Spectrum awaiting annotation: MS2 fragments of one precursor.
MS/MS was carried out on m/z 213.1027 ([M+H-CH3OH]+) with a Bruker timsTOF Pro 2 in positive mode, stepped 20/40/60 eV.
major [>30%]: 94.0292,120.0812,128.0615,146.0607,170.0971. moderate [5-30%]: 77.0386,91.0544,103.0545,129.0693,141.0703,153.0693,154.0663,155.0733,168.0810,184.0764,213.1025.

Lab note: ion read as [M+H-CH3OH]+, so M = 213.1027 + 31.0189 = 244.1216 Da.
12 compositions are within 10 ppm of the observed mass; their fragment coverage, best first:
C14H16N2O2 +1.9 ppm, 90%
C11H17FN2O3 -2.8 ppm, 62%
C6H18ClFN6O +0.7 ppm, 49%
C7H13FN8O +8.2 ppm, 47%
C12H21O3P -4.9 ppm, 10%
The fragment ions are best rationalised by C14H16N2O2 (delta +1.9 ppm, RDBE 8).
Main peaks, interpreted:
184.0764 C12H10NO+, loss of CH3N
146.0607 C9H8NO+, loss of C4H5N
120.0812 C8H10N+, loss of C5H3NO
103.0545 C8H7+, loss of C5H6N2O
94.0292 C5H4NO+, loss of C8H9N
91.0544 C7H7+, loss of C6H6N2O; benzyl/tropylium
77.0386 C6H5+, loss of C7H8N2O; phenyl
Fragment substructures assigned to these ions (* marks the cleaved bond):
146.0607 *Cc1cccc(CNC(*)=O)c1
120.0812 *Cc1cccc(CN*)c1
103.0545 *Cc1cccc(C*)c1
94.0292 *C(=O)c1ccc[nH]1
What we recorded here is N-{[3-(methoxymethyl)phenyl]methyl}-1H-pyrrole-2-carboxamide, with formula C14H16N2O2 and SMILES COCc1cccc(CNC(=O)c2ccc[nH]2)c1.
